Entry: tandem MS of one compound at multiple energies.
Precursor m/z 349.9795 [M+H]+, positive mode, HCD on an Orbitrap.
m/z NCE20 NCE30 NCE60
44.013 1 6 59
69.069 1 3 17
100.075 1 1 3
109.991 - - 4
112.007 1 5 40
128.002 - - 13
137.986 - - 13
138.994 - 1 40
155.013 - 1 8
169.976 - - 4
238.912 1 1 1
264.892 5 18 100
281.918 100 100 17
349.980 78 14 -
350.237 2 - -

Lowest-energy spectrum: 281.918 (C7H6ClINO+) on top. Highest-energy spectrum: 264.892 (C7H3ClIO+) on top.
fragments	281.918 C7H6ClINO+, 264.892 C7H3ClIO+, 138.994 C7H4ClO+, 137.986 C7H3ClO+, 112.007 C6H5Cl+, 69.069 C5H9+, 44.013 CH2NO+
formula	C12H13ClINO
smiles	O=C(NC1CCCC1)c1cc(I)ccc1Cl
name	2-chloro-N-cyclopentyl-5-iodobenzamide
